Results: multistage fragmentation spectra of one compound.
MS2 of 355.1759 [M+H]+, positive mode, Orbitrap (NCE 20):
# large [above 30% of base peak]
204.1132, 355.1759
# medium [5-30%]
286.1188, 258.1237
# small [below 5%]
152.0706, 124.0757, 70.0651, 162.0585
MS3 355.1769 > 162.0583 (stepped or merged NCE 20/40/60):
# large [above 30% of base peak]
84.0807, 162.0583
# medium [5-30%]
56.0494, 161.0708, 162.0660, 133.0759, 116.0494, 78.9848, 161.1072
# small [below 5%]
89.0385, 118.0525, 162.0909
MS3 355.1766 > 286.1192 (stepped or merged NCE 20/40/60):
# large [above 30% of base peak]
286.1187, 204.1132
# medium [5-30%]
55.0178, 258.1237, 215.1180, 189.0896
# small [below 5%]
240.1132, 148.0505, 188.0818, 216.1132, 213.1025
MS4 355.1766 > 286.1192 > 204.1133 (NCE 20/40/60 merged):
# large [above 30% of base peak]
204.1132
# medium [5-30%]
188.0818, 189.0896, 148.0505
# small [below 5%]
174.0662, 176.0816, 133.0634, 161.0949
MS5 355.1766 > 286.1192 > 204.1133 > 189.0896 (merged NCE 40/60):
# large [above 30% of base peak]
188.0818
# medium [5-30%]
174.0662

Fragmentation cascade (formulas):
C19H23N4O3+ -(C4H7N)-> C15H16N3O3+ -(C4H2O2)-> C11H14N3O+ -(CH3)-> C10H11N3O+
1. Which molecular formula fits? C19H22N4O3
2. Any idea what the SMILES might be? CC1CCCc2cc(-c3noc(C4CC(=O)N(C5CC5)C4)n3)c(=O)[nH]c21
